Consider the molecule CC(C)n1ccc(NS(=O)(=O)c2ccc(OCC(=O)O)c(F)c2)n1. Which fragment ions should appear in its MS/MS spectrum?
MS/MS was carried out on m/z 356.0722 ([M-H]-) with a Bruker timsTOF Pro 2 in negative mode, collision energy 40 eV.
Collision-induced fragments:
strong (>30%): 110.018 111.025 [C6H4FO-] 126.013 [C4H4N3S-] 173.979
medium (5-30%): 120.022 298.068 [C12H13FN3O3S-]
weak (<5%): 187.042
Ion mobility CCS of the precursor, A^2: 171.0
